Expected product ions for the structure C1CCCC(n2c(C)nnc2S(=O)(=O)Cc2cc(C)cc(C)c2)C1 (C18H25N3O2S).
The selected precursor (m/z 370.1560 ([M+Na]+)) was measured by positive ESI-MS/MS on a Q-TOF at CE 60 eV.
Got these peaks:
119.087|100; 91.055|34; 104.063|11; 117.071|11; 103.055|10; 77.039|7; 115.053|3; 79.054|3
